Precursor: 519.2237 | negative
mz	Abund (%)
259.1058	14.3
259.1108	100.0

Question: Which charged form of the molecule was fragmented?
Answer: [2M-H]-
Question: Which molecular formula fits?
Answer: C14H16N2O3
Question: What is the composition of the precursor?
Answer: C28H31N4O6-
Question: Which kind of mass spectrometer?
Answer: Bruker timsTOF Pro 2
Question: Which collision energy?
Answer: 20 eV
Question: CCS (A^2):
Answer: 223.6
